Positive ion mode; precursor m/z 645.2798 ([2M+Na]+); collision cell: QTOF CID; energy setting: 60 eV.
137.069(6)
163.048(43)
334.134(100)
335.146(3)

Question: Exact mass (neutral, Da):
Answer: 311.1445
Question: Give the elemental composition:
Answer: C15H19F2N3O2
Question: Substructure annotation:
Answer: lactam, urea, benzene ring, aryl fluoride
Question: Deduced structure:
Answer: CC(Cc1c(F)cccc1F)NC(=O)NC1CCN(C)C1=O
